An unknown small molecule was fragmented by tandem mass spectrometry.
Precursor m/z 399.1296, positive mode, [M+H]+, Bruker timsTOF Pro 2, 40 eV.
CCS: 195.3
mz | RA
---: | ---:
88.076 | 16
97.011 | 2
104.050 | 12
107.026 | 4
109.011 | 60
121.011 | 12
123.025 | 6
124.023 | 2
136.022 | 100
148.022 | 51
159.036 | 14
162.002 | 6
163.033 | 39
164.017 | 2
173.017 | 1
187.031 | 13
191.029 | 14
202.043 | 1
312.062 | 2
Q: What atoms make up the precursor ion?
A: C20H20FN4O2S+
Q: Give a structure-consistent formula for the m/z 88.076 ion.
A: C4H10NO+
Q: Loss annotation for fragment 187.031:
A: C10H16N2OS
Q: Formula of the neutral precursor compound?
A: C20H19FN4O2S
Q: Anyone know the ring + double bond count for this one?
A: 13
Q: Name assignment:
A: 2-(4-fluorophenyl)-5-{[2-(morpholin-4-yl)-2-(thiophen-2-yl)ethyl]amino}-1,3-oxazole-4-carbonitrile
Q: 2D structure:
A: c1(C(CNc2oc(-c3ccc(F)cc3)nc2C#N)N2CCOCC2)cccs1
